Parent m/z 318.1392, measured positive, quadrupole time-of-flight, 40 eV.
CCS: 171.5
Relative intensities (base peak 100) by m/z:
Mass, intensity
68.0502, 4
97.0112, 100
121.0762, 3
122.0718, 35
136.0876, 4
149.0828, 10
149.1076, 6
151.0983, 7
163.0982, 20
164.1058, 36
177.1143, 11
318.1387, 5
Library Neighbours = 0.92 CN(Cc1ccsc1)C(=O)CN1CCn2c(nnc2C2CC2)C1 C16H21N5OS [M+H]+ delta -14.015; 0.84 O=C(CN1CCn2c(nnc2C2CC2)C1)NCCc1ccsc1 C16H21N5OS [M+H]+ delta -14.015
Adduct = [M+H]+
Neutral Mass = 317.1310
Candidate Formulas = C16H25Cl2NO (+1.9 ppm), C15H19N5OS (+2.8 ppm), C11H25ClFN3O2S (-6.6 ppm), C9H19ClF3N7 (-7.4 ppm); 39 CHNOPSFCl formulas within 10 ppm
Formula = C15H19N5OS
Precursor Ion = C15H20N5OS+
Fragments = 163.0982 C8H11N4+, 122.0718 C6H8N3+, 97.0112 C5H5S+
Smiles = O=C(CN1CCn2c(nnc2C2CC2)C1)NCc1cccs1
